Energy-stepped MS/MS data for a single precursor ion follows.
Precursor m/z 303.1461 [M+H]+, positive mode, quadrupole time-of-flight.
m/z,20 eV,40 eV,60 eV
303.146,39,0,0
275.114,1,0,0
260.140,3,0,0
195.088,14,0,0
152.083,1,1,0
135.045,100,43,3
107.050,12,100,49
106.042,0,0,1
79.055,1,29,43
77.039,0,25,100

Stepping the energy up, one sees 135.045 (C8H7O2+) lose its lead to 77.039 (C6H5+).
Main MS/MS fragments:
195.088 C8H11N4O2+, 135.045 C8H7O2+, 107.050 C7H7O+, 79.055 C6H7+, 77.039 C6H5+
Neutral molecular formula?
C15H18N4O3
Q: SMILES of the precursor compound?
Nc1nnc(C2CCCN(C(=O)c3ccoc3C3CC3)C2)o1
So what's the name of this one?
5-[1-(2-cyclopropylfuran-3-carbonyl)piperidin-3-yl]-1,3,4-oxadiazol-2-amine
